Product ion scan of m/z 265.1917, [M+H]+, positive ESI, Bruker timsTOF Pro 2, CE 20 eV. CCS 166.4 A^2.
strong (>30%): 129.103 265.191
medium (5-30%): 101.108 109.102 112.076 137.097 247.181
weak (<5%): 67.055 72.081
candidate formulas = C15H24N2O2 (+2.4 ppm), C13H29O3P (-3.8 ppm), C14H29ClO2 (-4.5 ppm), C10H25ClN6 (+5.7 ppm), C8H21FN8O (+8.3 ppm); 7 CHNOPSFCl formulas within 10 ppm
formula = C15H24N2O2
precursor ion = C15H25N2O2+
neutral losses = H2O (water) to 247.181
smiles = CC1(C)CNC(=O)C1NC(=O)CC1CC2CCC1C2
